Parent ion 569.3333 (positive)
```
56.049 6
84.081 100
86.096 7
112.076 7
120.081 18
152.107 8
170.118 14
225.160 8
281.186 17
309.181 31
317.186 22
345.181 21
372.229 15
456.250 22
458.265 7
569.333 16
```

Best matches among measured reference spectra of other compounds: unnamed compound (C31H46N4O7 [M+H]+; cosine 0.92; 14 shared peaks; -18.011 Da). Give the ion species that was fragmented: [M+H]+. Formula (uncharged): C31H44N4O6. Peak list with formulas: 456.250 C25H34N3O5+, 120.081 C8H10N+, 84.081 C5H10N+. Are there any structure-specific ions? 120.081 = phenylalanine immonium, 86.096 = leucine/isoleucine immonium, 84.081 = tetrahydropyridinium (piperidine type). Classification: Carboxylic acids and derivatives / Amino acids, peptides, and analogues. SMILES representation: CC(C)CC1NC(=O)C(Cc2ccccc2)NC(=O)C(CCCCCC(=O)C2CO2)NC(=O)C2CCCCN2C1=O. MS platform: Orbitrap ID-X. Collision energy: merged NCE 20/30/60.
